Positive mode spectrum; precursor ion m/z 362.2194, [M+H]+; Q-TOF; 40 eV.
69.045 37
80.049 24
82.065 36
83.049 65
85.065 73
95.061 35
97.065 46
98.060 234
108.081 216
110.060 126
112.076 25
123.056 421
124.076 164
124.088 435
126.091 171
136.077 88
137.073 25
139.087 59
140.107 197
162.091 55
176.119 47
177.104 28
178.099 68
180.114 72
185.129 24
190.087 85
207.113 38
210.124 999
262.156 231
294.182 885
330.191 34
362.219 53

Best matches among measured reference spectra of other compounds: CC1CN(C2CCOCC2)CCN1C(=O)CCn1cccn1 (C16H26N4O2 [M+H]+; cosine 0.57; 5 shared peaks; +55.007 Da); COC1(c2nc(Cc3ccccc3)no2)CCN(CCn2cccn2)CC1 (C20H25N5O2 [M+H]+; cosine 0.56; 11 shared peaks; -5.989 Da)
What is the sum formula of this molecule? C18H27N5O3
For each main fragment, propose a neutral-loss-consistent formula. 294.182 C15H24N3O3+; 210.124 C10H16N3O2+; 124.088 C6H10N3+
Assigned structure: COC1(c2nc(C3CCOCC3)no2)CCN(CCn2cccn2)CC1
